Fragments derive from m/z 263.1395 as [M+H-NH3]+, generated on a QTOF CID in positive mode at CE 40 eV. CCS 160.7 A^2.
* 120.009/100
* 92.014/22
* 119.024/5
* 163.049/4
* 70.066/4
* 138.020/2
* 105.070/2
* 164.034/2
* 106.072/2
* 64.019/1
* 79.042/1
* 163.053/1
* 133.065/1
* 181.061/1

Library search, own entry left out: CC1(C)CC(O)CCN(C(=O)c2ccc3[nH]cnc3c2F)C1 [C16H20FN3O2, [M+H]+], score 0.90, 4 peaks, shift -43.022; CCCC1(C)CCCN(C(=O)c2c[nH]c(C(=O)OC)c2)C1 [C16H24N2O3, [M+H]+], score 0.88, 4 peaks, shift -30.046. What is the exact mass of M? 279.1583. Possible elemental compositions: C14H21N3O3 (+1.7 ppm), C12H26NO4P (-4.2 ppm), C13H26ClNO3 (-4.8 ppm), C14H24ClF2N (+8.0 ppm), C14H21F4N (-8.0 ppm); 10 CHNOPSFCl formulas within 10 ppm. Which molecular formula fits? C14H21N3O3. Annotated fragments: 163.049 C8H7N2O2+; 120.009 C6H2NO2+; 119.024 C6H3N2O+; 92.014 C5H2NO+; 70.066 C4H8N+. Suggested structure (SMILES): CC(C)(C)C1CN(C(=O)c2ccc(C(N)=O)[nH]2)CCO1.
